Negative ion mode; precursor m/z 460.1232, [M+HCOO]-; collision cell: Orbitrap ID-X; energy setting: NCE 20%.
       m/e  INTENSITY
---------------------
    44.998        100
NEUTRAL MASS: 415.1254
PRECURSOR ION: C23H23FNO6S-
FORMULA: C22H22FNO4S
RDBE: 12
GROUPS: alcohol; aniline nitrogen; sulfonamide; benzene ring; aryl fluoride
SMILES: O(CC(O)CN(c1ccc(F)cc1)S(=O)(=O)c1ccc(C)cc1)c1ccccc1
